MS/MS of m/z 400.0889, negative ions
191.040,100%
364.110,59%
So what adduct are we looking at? [M+Cl]-. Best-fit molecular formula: C20H19N3O2S. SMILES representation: Cc1ccccc1-c1nnc(CSc2ccc(NC(=O)C3CC3)cc2)o1. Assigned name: N-[4-({[5-(2-METHYLPHENYL)-1,3,4-OXADIAZOL-2-YL]METHYL}SULFANYL)PHENYL]CYCLOPROPANECARBOXAMIDE. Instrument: Orbitrap ID-X. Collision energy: NCE 20.
